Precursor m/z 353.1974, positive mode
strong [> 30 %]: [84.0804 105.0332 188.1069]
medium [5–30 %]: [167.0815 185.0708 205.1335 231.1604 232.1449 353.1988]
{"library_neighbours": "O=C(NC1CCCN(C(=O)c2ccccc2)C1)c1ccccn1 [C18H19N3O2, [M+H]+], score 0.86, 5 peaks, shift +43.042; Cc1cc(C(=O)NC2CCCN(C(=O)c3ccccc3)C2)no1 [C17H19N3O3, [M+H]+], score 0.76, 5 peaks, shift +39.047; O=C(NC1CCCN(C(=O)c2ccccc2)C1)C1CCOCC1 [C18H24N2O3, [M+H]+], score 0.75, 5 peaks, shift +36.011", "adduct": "[M+H]+", "neutral_mass": "352.1899", "formula": "C20H24N4O2", "groups": "amide; benzene ring; piperidine; pyrazole", "smiles": "C1CCC(NC(=O)c2n[nH]c3c2CCCC3)CN1C(=O)c1ccccc1", "instrument": "Orbitrap ID-X", "collision_energy": "NCE 30"}
